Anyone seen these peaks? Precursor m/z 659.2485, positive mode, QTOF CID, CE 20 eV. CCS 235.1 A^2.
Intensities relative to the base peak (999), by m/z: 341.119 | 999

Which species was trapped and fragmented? [2M+Na]+. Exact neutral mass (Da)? 318.1292. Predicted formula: C16H16F2N4O. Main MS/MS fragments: 341.119 C16H16F2N4NaO+.
